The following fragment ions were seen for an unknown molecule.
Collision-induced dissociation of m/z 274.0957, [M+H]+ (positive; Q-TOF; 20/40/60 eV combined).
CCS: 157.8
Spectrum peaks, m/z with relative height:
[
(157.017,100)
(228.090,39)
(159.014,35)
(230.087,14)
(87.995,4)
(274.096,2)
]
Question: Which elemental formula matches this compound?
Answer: C11H16ClN3O3
Question: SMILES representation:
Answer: n1c(C(=O)NC(C(=O)O)C(C)C)c(Cl)c(C)n1C
